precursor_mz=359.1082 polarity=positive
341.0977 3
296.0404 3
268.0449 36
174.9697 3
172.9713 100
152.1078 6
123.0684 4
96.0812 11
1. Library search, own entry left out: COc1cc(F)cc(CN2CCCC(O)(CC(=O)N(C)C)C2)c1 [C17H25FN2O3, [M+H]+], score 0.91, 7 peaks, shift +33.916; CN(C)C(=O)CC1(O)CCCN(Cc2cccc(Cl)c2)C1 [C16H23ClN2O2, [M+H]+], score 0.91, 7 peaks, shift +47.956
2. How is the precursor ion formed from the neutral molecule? [M+H]+
3. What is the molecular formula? C14H23BrN4O2
4. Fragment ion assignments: 268.0449 C11H15BrN3+, 172.9713 C5H6BrN2+, 96.0812 C6H10N+
5. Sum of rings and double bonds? 5
6. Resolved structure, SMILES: CN(C)C(=O)CC1(O)CCCN(Cc2nn(C)cc2Br)C1
7. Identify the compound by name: 2-{1-[(4-bromo-1-methyl-1H-pyrazol-3-yl)methyl]-3-hydroxypiperidin-3-yl}-N,N-dimethylacetamide
8. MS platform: Bruker timsTOF Pro 2
9. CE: 40 eV
10. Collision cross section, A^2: 173.3
